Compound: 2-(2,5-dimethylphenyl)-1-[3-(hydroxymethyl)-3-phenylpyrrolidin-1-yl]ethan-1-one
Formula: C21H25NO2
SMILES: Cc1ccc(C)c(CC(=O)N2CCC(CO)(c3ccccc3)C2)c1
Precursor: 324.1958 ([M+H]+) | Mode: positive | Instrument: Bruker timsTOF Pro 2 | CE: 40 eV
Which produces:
strong (>30%): 91.0546 119.0860 160.1125
medium (5-30%): 131.0860 143.0859 178.1231
weak (<5%): 68.0500 115.0547 117.0703 128.0627
